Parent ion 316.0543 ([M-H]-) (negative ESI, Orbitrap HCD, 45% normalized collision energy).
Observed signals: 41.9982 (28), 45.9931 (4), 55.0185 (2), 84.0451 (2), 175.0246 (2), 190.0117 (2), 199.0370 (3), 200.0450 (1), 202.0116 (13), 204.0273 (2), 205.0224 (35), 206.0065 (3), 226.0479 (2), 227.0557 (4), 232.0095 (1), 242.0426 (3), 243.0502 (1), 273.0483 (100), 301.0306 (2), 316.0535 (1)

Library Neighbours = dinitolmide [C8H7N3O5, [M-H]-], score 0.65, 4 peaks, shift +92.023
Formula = C12H10F3N3O4
Fragments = 273.0483 C11H8F3N2O3-; 227.0557 C11H8F3NO-; 41.9982 CNO-
Diagnostic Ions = 41.9982 = cyanate
Class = Imidazolidines
Groups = imide, nitro, urea, benzene ring, trifluoromethyl
Smiles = c1(C(F)(F)F)cc(N2C(=O)NC(C)(C)C2=O)ccc1[N+](=O)[O-]
Name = nilutamide
